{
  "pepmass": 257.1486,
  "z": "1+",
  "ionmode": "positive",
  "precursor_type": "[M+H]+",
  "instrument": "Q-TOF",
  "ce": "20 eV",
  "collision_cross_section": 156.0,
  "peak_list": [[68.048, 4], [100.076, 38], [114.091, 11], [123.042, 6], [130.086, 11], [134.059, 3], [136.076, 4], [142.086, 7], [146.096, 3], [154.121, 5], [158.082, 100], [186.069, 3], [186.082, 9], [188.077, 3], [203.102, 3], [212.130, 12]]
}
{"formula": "C12H20N2O4", "smiles": "COC1CC(C(N)=O)N(C(=O)COCC2CC2)C1", "name": "(2S,4S)-1-[2-(cyclopropylmethoxy)acetyl]-4-methoxypyrrolidine-2-carboxamide"}
